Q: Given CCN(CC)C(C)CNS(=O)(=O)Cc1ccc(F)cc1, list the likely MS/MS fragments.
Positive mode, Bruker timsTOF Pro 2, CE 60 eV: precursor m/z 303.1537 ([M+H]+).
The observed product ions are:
**high [over 30%]** 109.046 [C7H6F+]
**mid [5 to 30%]** 83.030 100.113 [C6H14N+]
CCS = 165.1
